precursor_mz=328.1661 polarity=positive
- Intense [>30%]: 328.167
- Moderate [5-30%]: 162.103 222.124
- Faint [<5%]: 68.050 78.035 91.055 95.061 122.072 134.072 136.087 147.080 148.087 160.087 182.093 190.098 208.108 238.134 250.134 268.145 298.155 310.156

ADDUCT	[M+H]+
CANDIDATE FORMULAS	C18H21N3O3 (+1.6 ppm), C12H23F2N3O5 (-5.4 ppm), C16H18FN7 (-6.0 ppm), C13H27FNO5P (-6.9 ppm), C18H24ClF2N (+7.0 ppm); 36 CHNOPSFCl formulas within 10 ppm
FORMULA	C18H21N3O3
FRAGMENTS	298.155 C17H20N3O2+; 222.124 C11H16N3O2+; 208.108 C10H14N3O2+; 162.103 C9H12N3+
NEUTRAL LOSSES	CH2O (formaldehyde) to 298.155
DIAGNOSTIC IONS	91.055 = benzyl/tropylium
SMILES	COC(=O)C1CCn2c(nnc2C2CCOC2c2ccccc2)C1
INSTRUMENT	Bruker timsTOF Pro 2
COLLISION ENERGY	stepped 20/40/60 eV
CCS	173.6
